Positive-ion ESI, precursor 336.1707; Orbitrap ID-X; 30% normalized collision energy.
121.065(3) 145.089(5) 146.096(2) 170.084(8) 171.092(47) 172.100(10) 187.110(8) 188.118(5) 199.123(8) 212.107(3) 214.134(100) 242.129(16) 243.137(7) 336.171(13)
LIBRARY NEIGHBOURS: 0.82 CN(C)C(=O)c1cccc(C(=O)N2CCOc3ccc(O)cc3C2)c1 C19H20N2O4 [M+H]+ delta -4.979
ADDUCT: [M+H]+
CANDIDATE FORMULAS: C20H21N3O2 (+0.1 ppm), C12H25N5O4S (+2.1 ppm), C13H18FN9O (+4.7 ppm); 19 CHNOPSFCl formulas within 5 ppm
FORMULA: C20H21N3O2
FRAGMENTS: 242.129 C14H16N3O+; 214.134 C13H16N3+; 171.092 C11H11N2+
SMILES: Cc1c(C=NNC(=O)C(C)Oc2ccccc2)c2ccccc2n1C
